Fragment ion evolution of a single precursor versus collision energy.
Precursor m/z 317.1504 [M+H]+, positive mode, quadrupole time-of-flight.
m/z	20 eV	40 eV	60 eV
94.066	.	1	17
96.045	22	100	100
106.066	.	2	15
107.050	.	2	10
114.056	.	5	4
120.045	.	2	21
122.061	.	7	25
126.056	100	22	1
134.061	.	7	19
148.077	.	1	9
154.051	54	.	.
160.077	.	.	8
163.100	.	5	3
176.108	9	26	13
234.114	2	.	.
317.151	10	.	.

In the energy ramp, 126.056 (C6H8NO2+) starts as the base peak and 96.045 (C5H6NO+) ends as it.
Write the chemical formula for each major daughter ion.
176.108 C11H14NO+; 154.051 C7H8NO3+; 134.061 C8H8NO+; 126.056 C6H8NO2+; 122.061 C7H8NO+; 120.045 C7H6NO+; 106.066 C7H8N+; 96.045 C5H6NO+
Molecular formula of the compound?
C17H20N2O4
Deduced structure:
CCC1CN(C(=O)COCc2cc(C)on2)c2ccccc2O1
